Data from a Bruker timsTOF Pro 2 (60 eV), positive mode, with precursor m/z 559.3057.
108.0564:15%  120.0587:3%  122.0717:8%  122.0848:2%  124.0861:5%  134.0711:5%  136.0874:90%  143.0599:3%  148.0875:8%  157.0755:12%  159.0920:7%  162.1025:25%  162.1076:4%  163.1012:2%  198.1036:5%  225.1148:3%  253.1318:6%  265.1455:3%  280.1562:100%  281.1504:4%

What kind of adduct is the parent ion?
[2M+H]+
Mass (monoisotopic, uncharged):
279.1484
Which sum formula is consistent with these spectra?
C16H17N5
Exercise: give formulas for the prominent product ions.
280.1562 C16H18N5+, 162.1025 C9H12N3+, 157.0755 C10H9N2+, 136.0874 C7H10N3+, 108.0564 C5H6N3+
Structure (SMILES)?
N#Cc1ccc(N2CCCN(c3cccnn3)CC2)cc1
